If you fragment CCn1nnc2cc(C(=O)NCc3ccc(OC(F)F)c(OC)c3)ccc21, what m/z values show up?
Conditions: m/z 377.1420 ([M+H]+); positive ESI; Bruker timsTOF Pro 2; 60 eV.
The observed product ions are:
mzs: [77.039, 89.039, 90.034, 91.055, 104.050, 117.058, 118.030, 119.049, 132.049, 137.060, 146.036, 147.081, 152.063, 159.068, 174.067, 178.064]
intensities: [3, 8, 31, 17, 4, 7, 100, 13, 3, 16, 18, 3, 4, 6, 8, 3]
CCS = 186.5
